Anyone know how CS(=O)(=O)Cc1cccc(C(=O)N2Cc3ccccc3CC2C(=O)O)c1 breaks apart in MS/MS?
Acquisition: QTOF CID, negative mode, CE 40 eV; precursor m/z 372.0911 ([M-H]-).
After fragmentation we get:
mz_array <- c(63.961, 78.985, 105.070, 130.066, 132.081, 147.069, 148.076, 158.061, 160.077, 236.143, 264.140)
intensity_array <- c(11, 93, 20, 15, 23, 9, 3, 21, 23, 2, 100)
assignment <- c("O2S-", "CH3O2S-", "C8H9-", "C9H8N-", "C9H10N-", "C9H9NO-", "C9H10NO-", "C10H8NO-", "C10H10NO-", "C17H18N-", NA)
